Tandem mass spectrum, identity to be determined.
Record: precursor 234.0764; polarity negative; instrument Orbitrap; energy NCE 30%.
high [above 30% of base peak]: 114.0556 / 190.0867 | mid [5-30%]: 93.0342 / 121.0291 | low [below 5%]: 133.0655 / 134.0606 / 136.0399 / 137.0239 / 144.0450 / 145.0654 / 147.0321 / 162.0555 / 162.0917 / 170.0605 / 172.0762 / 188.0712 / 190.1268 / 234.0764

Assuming [M-H]-, what neutral mass results? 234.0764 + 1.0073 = 235.0837 Da.
Filtering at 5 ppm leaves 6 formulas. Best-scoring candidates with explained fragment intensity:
C7H14ClN5O2 +0.3 ppm, 30%
C6H14N5O3P +1.1 ppm, 40%
C10H15F2NOS -2.4 ppm, 5%
C12H13NO4 -3.3 ppm, 100%
Taking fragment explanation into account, C12H13NO4 ranks highest (-3.3 ppm; RDBE 7).
Breaking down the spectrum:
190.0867 C11H12NO2-, loss of carbon dioxide (CO2)
162.0555 C9H8NO2-, loss of C3H4O2
121.0291 C7H5O2-, loss of C5H7NO2
114.0556 C5H8NO2-, loss of C7H4O2
93.0342 C6H5O-, loss of C6H7NO3
Cleavage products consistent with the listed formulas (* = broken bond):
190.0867 *C1CCCN1C(=O)c1ccccc1O
162.0555 *CCN(*)C(=O)c1ccccc1O
121.0291 *C(=O)c1ccccc1O
114.0556 *N1CCCC1C(=O)O
This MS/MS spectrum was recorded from O=C(O)C1CCCN1C(=O)c1ccccc1O, which has the formula C12H13NO4.
